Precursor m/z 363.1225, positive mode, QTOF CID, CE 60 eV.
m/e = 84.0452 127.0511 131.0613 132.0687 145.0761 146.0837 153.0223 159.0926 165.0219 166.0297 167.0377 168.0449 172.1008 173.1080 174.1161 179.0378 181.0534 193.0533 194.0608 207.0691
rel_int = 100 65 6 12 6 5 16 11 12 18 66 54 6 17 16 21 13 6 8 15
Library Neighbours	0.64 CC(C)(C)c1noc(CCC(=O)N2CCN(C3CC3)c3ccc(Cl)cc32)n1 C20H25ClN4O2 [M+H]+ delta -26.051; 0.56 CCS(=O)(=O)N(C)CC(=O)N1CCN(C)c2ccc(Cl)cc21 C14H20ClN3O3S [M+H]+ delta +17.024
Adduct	[M+H]+
Formula	C17H19ClN4O3
Smiles	O=C1CCN(CC(=O)N2CCN(C3CC3)c3cc(Cl)ccc32)C(=O)N1
